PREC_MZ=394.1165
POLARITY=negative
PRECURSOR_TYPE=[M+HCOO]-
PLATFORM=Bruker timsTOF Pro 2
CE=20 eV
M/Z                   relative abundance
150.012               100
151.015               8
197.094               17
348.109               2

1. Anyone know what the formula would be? C17H20ClN3O3
2. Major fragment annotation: 197.094 C9H13N2O3-, 150.012 C8H5ClN-
3. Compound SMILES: NC(=O)C1(O)CCCN(C(=O)CCn2ccc3cc(Cl)ccc32)C1
